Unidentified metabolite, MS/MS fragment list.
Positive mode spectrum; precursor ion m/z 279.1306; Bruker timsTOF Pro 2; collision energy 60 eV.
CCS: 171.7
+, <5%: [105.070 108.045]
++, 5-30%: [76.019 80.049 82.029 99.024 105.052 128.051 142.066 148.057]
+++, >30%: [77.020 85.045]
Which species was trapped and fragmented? [M+H-NH3]+. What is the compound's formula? C15H19F2N3O. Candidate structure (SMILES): NC1c2ccccc2CC1NC(=O)N1CCC(F)(F)CC1. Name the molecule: N-[(1R,2R)-1-amino-2,3-dihydro-1H-inden-2-yl]-4,4-difluoropiperidine-1-carboxamide.
